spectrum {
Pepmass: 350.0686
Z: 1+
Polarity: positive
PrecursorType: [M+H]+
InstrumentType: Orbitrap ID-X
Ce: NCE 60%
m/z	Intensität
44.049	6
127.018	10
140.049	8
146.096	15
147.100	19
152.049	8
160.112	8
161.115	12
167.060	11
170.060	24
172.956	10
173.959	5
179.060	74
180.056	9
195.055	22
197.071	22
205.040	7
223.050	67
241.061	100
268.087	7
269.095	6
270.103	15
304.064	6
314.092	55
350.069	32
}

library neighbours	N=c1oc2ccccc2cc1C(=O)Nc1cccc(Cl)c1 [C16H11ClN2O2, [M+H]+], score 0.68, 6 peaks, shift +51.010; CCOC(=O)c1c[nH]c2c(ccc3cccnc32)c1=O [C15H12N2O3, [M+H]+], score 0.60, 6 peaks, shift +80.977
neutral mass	349.0618
candidate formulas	C10H16N5O5PS (+1.0 ppm), C14H13Cl2N7 (+1.1 ppm), C19H12ClN3O2 (-1.4 ppm), C12H17ClF4NO2P (-2.4 ppm); 50 CHNOPSFCl formulas within 5 ppm
formula	C19H12ClN3O2
fragments	314.092 C19H12N3O2+; 223.050 C13H7N2O2+; 197.071 C12H9N2O+; 195.055 C12H7N2O+; 179.060 C12H7N2+
neutral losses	ClH (hydrogen chloride) to 314.092
smiles	c1cncc2c1c(Nc1cccc(Cl)c1)nc1cc(C(=O)O)ccc12
name	Silmitasertib
